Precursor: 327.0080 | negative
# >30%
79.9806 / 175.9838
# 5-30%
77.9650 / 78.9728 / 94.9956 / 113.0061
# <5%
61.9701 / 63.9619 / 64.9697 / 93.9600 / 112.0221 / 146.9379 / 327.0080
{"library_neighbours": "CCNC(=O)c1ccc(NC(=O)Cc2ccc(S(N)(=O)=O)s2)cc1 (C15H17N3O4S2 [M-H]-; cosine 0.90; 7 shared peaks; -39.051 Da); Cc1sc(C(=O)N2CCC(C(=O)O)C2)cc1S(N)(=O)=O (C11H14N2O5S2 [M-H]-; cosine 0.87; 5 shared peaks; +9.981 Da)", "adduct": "[M-H]-", "neutral_mass": "328.0163", "formula": "C10H11F3N2O3S2", "fragments": "175.9838 C5H6NO2S2-, 94.9956 C5H3S-, 79.9806 H2NO2S-", "smiles": "NS(=O)(=O)c1ccc(CC(=O)NC2(C(F)(F)F)CC2)s1", "instrument": "Orbitrap ID-X", "collision_energy": "30% (normalized)"}
